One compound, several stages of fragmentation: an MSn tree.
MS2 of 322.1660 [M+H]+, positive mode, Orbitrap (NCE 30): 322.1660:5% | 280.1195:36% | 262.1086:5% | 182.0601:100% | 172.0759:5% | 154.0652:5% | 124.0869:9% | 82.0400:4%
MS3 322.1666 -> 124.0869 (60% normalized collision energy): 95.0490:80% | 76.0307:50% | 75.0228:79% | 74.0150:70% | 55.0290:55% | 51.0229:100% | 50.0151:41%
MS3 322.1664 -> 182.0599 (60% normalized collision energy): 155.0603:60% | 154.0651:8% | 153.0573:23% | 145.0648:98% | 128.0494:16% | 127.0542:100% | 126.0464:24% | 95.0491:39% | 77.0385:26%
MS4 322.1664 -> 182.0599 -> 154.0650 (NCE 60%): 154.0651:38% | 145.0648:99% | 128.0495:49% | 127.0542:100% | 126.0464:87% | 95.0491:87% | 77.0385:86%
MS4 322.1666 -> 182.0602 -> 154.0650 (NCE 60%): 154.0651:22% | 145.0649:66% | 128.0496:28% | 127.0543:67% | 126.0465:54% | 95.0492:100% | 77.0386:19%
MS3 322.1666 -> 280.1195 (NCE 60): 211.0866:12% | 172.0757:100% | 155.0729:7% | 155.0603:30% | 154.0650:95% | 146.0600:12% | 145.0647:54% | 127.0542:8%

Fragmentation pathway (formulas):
C18H20N5O+ -(C12H10N2O)-> C6H10N3+
C18H20N5O+ -(C6H12N4)-> C12H8NO+ -(CO)-> C11H8N+
C18H20N5O+ -(C6H12N4)-> C12H8NO+ -(CO)-> C11H8N+
C18H20N5O+ -(C3H6)-> C15H14N5O+
Question: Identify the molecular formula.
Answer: C18H19N5O
Question: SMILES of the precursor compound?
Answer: c1ncc(C(=O)NCc2ncnn2C(C)C)cc1-c1ccccc1
